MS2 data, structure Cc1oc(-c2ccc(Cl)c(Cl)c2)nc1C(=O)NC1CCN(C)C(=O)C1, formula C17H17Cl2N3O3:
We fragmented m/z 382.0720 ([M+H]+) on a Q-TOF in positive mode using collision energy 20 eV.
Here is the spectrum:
above 30% of base peak | 112.076 [C6H10NO+]
5-30% | 253.977 [C11H6Cl2NO2+]	271.004 [C11H9Cl2N2O2+]	382.073 [C17H18Cl2N3O3+]
